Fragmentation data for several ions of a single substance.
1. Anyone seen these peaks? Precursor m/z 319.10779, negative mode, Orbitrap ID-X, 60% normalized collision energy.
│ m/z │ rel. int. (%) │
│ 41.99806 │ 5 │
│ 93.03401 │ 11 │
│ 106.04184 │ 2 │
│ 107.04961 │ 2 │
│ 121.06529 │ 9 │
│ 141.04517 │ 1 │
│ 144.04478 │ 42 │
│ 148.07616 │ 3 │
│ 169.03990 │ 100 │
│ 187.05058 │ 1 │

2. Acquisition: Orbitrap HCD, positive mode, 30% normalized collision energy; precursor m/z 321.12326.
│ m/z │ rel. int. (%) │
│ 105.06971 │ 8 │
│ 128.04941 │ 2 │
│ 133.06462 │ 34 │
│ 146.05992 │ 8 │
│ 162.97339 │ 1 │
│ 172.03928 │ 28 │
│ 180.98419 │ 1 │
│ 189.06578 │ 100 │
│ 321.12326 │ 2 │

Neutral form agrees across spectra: 320.1151 from 319.10779 as [M-H]-; 320.1160 from 321.12326 as [M+H]+.
{"formula": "C19H16N2O3", "fragments": "from the [M-H]- precursor, 169.03990 C10H5N2O-, 144.04478 C9H6NO-, 121.06529 C8H9O-, 93.03401 C6H5O-, 41.99806 CNO-", "smiles": "C(=O)(NC1c2ccccc2OC1C)c1c[nH]c(=O)c2ccccc12"}
